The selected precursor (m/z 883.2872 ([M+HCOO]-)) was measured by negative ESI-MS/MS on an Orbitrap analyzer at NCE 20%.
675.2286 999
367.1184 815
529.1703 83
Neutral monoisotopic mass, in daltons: 838.2895. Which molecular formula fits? C39H50O20. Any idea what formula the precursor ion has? C40H51O22-. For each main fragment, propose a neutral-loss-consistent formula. 675.2286 C33H39O15-; 529.1703 C27H29O11-; 367.1184 C21H19O6-. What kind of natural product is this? Shikimates and Phenylpropanoids; Flavonoids. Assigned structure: COc1ccc(-c2oc3c(CC=C(C)C)c(OC4OC(CO)C(O)C(O)C4O)cc(O)c3c(=O)c2OC2OC(C)C(O)C(OC3OC(CO)C(O)C(O)C3O)C2O)cc1. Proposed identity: Epimedin A1. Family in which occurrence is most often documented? Berberidaceae.
